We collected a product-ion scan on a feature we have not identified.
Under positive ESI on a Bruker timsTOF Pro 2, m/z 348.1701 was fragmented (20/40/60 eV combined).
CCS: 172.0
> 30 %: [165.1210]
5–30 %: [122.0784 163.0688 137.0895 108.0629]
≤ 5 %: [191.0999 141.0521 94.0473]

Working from [M+H]+: M = 348.1701 - 1.0073 = 347.1628 Da.
formula_candidates=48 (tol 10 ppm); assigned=C16H21F4N3O; error=+2.2 ppm; rdbe=6
Fragment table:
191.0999 C8H13F2N2O+, loss of C8H9F2N
165.1210 C7H15F2N2+, loss of C9H7F2NO
163.0688 C6H9F2N2O+, loss of C10H13F2N
137.0895 C5H11F2N2+, loss of C11H11F2NO
122.0784 C5H10F2N+, loss of C11H12F2N2O
108.0629 C4H8F2N+, loss of C12H14F2N2O
94.0473 C3H6F2N+, loss of C13H16F2N2O
Bond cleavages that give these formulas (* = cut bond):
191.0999 *C(=O)N1CCCN(CC(F)F)CC1
165.1210 *N1CCCN(CC(F)F)CC1
With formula C16H21F4N3O, the structure that explains the spectrum is CC(NC(=O)N1CCCN(CC(F)F)CC1)c1cccc(F)c1F.
